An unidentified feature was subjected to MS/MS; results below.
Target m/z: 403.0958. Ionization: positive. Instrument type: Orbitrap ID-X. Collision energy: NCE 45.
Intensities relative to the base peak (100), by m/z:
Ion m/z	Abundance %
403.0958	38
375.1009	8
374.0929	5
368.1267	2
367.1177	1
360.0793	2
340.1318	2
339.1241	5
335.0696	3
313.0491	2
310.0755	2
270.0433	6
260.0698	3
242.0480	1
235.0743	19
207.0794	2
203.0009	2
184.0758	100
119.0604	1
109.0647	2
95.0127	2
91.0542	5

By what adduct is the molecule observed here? [M+H]+. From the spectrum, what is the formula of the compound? C22H15ClN4O2. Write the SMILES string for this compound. Cc1cccc(-n2c(-c3ccco3)nc3c(cnn3-c3ccccc3Cl)c2=O)c1.
